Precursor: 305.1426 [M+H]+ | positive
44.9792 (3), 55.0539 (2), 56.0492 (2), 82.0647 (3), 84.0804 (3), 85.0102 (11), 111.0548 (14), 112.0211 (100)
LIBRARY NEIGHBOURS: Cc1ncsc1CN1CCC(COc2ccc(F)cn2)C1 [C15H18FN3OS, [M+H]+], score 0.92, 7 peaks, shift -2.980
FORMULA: C15H20N4OS
SMILES: Cc1cnc(OC2CCN(Cc3scnc3C)CC2)nc1
INSTRUMENT: Orbitrap ID-X
COLLISION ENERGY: 60% (normalized)
